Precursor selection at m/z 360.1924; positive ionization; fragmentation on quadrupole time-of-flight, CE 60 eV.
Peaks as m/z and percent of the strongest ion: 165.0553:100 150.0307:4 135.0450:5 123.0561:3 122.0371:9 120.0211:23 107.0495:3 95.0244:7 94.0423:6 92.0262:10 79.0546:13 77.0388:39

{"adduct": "[M+H]+", "formula": "C19H25N3O4", "smiles": "CCn1nccc1C1OCCC1CNCc1cc(OC)c2c(c1)OCO2", "name": "{[(2R,3S)-2-(1-ethyl-1H-pyrazol-5-yl)oxolan-3-yl]methyl}[(7-methoxy-1,3-dioxaindan-5-yl)methyl]amine"}
